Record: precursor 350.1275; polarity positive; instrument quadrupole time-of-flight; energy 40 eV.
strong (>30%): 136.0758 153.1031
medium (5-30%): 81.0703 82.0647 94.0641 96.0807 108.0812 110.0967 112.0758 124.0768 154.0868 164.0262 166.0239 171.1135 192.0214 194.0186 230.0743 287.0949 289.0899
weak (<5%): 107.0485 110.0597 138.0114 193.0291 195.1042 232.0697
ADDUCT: [M+H]+
NEUTRAL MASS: 349.1193
FORMULA: C17H20ClN3O3
PRECURSOR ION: C17H21ClN3O3+
SMILES: NC(=O)CC1(O)CCCN(Cc2cc(-c3ccc(Cl)cc3)no2)C1
